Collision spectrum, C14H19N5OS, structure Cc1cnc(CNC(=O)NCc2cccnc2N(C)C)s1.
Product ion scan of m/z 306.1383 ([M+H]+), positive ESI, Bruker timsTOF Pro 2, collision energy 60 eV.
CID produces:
65.0392 (66), 80.0503 (21, C5H6N+), 85.0109 (53), 92.0499 (999, C6H6N+), 94.0651 (56, C6H8N+), 108.0683 (39, C6H8N2+), 108.0813 (32), 112.0216 (275, C5H6NS+), 117.0575 (22, C8H7N+), 118.0653 (46, C8H8N+), 119.0605 (53, C7H7N2+), 120.0695 (33, C7H8N2+), 123.0917 (48, C7H11N2+), 135.0919 (364, C8H11N2+)
